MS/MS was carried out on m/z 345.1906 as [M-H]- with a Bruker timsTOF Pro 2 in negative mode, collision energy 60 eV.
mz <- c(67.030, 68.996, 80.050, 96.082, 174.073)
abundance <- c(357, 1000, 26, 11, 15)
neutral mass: 346.1980
formula: C16H25F3N4O
precursor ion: C16H24F3N4O-
fragments: 68.996 CF3-, 67.030 C3H3N2-
groups: urea; piperidine; imidazole; trifluoromethyl
smiles: CC(C)(C)CC(NC(=O)N1CCC(n2ccnc2)CC1)C(F)(F)F
